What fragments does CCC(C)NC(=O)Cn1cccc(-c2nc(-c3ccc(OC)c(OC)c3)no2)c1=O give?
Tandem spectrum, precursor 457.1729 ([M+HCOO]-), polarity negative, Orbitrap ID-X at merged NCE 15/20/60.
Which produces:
41.998 : 34 "CNO-", 44.998 : 100, 94.030 : 6 "C5H4NO-", 312.099 : 91 "C16H14N3O4-", 411.168 : 87 "C21H23N4O5-"
